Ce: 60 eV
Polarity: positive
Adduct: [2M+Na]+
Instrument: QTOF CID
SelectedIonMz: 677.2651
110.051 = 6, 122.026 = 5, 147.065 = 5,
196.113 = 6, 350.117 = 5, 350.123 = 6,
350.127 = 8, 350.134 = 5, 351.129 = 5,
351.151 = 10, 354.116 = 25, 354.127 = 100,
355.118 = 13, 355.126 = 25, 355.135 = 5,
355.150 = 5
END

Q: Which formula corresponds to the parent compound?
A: C18H18FN3O2
Q: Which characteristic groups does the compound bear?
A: alcohol; nitrile; urea; benzene ring; aryl fluoride
Q: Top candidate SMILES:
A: N#Cc1ccc(F)c(CNC(=O)NC(CO)Cc2ccccc2)c1
